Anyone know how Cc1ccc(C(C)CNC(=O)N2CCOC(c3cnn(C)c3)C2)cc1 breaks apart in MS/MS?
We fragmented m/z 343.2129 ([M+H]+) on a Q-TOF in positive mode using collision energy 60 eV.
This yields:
strong (>30%): 95.061 105.070 123.079
medium (5-30%): 80.050 82.053 83.061 96.068 97.076 107.061 109.074 122.072 125.071
CCS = 180.0
